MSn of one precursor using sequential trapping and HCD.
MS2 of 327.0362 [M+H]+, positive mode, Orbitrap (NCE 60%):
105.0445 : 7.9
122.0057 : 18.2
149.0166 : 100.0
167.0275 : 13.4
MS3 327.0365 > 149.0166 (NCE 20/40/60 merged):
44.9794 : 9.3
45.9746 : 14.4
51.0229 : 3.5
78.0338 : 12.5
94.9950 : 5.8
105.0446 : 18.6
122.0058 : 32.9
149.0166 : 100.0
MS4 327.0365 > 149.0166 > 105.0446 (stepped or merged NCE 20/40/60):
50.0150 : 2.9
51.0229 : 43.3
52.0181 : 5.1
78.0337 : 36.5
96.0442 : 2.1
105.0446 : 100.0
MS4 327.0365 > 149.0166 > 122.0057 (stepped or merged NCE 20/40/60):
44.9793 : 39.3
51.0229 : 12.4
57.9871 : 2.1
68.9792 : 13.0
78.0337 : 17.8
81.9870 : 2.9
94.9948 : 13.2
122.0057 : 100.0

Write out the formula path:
C15H11N4OS2+ -(C8H6N2OS)-> C7H5N2S+ -(CS)-> C6H5N2+
C15H11N4OS2+ -(C8H6N2OS)-> C7H5N2S+ -(CHN)-> C6H4NS+
Which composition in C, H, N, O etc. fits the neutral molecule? C15H10N4OS2. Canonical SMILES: O=c1nc(SCc2cccc3nsnc23)[nH]c2ccccc12.
